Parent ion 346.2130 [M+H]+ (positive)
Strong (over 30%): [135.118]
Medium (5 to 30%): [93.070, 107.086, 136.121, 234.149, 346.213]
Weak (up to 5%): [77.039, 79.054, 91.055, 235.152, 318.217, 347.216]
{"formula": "C19H27N3O3", "fragments": "234.149 C14H20NO2+; 135.118 C10H15+; 107.086 C8H11+; 93.070 C7H9+; 79.054 C6H7+", "smiles": "C1C2CC3CC(C2)CC1(C(=O)NCCC(=O)Nc1c(C)noc1C)C3", "instrument": "Bruker timsTOF Pro 2", "collision_energy": "stepped 20/40/60 eV", "ccs": "191.3"}
